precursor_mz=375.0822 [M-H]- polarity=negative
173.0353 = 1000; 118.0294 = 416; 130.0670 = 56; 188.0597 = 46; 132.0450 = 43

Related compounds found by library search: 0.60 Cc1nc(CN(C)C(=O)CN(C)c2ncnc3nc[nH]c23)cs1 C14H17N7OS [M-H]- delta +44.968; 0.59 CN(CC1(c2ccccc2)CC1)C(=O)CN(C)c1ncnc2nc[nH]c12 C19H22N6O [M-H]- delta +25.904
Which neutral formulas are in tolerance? C18H17FN2O4S (+0.5 ppm), C17H16N2O8 (-3.2 ppm), C12H20Cl2F6N2 (-3.4 ppm), C16H14F2N6OS (-6.1 ppm); 159 CHNOPSFCl formulas within 10 ppm
From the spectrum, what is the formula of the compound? C18H17FN2O4S
What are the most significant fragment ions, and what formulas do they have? 188.0597 C10H8N2O2-; 173.0353 C9H5N2O2-
Q: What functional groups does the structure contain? sulfone; methoxy; benzene ring; aryl fluoride
Structural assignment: COc1ccc(-c2noc(CS(=O)(=O)C(C)c3ccccc3F)n2)cc1
Instrument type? Bruker timsTOF Pro 2
CE: 40 eV
Collision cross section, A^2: 199.5
